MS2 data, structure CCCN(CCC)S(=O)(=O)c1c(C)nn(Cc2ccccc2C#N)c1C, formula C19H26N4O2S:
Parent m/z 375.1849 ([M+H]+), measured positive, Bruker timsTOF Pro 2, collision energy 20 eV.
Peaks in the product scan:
100.113:8 116.050:3 122.028:3 164.075:20 274.065:71 292.075:6 375.185:100
